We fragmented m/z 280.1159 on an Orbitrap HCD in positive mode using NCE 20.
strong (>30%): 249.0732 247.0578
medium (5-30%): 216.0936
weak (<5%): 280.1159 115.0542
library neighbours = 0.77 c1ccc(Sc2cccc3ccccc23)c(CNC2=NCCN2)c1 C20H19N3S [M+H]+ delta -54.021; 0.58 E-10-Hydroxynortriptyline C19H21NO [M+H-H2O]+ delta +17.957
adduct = [M+H]+
neutral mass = 279.1082
formula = C18H17NS
neutral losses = CH5N (methylamine) to 249.0732
groups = secondary amine, benzene ring
smiles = c1(Sc2cccc3ccccc23)ccccc1CNC
name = IFN alpha-IFNAR-IN-1
